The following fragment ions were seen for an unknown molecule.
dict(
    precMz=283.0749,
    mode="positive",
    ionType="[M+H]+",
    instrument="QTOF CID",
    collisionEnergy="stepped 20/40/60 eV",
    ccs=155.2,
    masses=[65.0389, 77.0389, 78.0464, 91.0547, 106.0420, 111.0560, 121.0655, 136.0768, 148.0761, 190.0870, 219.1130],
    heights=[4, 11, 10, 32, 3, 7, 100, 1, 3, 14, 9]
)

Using [M+H]+, the arithmetic 283.0749 - 1.0073 gives 282.0676 Da for M.
With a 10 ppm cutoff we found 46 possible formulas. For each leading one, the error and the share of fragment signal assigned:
C12H14N2O4S +0.7 ppm, 100%
C11H12FN4O2P -2.0 ppm, 95%
C9H15FN2O5S -3.4 ppm, 99%
C7H15ClN6O2S +3.7 ppm, 100%
C12H11FN2O5 +8.6 ppm, 95%
Parsimony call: C12H14N2O4S (+0.7 ppm, RDBE 7) beats C7H15ClN6O2S, which covers the fragments equally but needs more heteroatom kinds.
Explained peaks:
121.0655 C8H9O+, loss of C4H6N2O3S
106.0420 C7H6O+, loss of C5H9N2O3S
91.0547 C7H7+, loss of C5H8N2O4S; benzyl/tropylium
78.0464 C6H6+, loss of C6H9N2O4S
77.0389 C6H5+, loss of C6H10N2O4S; phenyl
65.0389 C5H5+, loss of C7H10N2O4S
Which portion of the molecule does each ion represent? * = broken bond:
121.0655 *Cc1cccc(OC)c1
106.0420 *c1cccc(OC)c1
91.0547 *Cc1cccc(*)c1
78.0464 *c1cccc(*)c1
Our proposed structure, COc1cccc(CS(=O)(=O)Nc2cc(C)on2)c1, matches the formula C12H14N2O4S.
